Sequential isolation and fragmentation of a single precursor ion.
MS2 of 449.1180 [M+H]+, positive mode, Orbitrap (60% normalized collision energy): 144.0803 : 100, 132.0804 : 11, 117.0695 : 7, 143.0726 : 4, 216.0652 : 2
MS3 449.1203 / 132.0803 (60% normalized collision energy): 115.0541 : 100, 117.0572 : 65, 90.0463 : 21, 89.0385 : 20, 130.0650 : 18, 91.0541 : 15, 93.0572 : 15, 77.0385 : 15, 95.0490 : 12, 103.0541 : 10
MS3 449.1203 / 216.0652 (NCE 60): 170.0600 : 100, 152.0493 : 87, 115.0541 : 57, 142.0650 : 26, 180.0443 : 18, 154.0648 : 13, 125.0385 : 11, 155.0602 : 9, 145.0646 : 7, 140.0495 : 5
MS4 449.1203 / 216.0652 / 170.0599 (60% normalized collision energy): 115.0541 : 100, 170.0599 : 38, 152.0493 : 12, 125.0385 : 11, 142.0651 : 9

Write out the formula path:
C21H25N2O5S2+, minus C12H15NO5S2 gives C9H10N+
Formula	C21H24N2O5S2
Smiles	COc1ccc(S(=O)(=O)C2CS(=O)(=O)CC2NCCc2c[nH]c3ccccc23)cc1
